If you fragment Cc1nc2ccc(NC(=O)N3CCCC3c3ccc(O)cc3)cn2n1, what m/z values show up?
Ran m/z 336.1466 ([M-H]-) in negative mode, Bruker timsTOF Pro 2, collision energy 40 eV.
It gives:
93.031 (4.5), 93.034 (15.3), 122.035 (2.1), 132.057 (22.7), 147.068 (29.2), 162.092 (63.0), 173.046 (100.0), 174.045 (2.1), 242.103 (2.9)
CCS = 210.8
